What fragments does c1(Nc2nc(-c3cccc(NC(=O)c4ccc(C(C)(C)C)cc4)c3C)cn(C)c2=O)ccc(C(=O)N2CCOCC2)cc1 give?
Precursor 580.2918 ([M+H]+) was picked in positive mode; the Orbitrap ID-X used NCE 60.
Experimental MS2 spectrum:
MAJOR (30-100%)	161.096
MODERATE (5-30%)	511.234; 465.229; 146.073; 145.065; 105.070
MINOR (0-5%)	449.198; 159.080; 118.078; 91.054; 70.029; 57.070
